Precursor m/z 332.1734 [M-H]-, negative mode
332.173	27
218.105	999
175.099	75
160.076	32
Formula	C16H23N5O3
Fragments	218.105 C10H12N5O-; 175.099 C9H11N4-
Smiles	Cc1nn(C)c(C)c1-c1cc(C(=O)NCCC(=O)OC(C)C)[nH]n1
Instrument	Bruker timsTOF Pro 2
Collision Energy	20/40/60 eV combined
Ccs	189.5
